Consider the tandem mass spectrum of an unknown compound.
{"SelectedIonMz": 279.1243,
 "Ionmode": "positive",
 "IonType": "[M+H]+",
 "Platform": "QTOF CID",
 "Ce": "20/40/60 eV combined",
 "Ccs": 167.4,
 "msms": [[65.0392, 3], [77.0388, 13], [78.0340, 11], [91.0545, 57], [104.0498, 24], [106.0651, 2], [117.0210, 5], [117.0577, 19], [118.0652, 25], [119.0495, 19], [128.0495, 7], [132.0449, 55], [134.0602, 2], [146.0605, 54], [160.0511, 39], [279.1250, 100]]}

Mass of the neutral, [M+H]+ basis: 279.1243 - 1.0073 = 278.1170 Da
With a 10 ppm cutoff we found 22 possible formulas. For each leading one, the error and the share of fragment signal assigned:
C16H14N4O +0.9 ppm, 97%
C13H15FN4O2 -3.2 ppm, 99%
C14H19N2O2P -5.0 ppm, 86%
C15H19ClN2O -5.6 ppm, 85%
Parsimony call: C16H14N4O (+0.9 ppm, RDBE 12) beats C13H15FN4O2, which covers the fragments equally but needs more heteroatom kinds.
So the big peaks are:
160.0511 C8H6N3O+, loss of C8H9N
146.0605 C9H8NO+, loss of C7H7N3
132.0449 C8H6NO+, loss of C8H9N3
118.0652 C8H8N+, loss of C8H7N3O
117.0577 C8H7N+, loss of C8H8N3O
104.0498 C7H6N+, loss of C9H9N3O
91.0545 C7H7+, loss of C9H8N4O; benzyl/tropylium
Candidate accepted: Cn1nnc2cc(C(=O)N3Cc4ccccc4C3)ccc21, C16H14N4O.
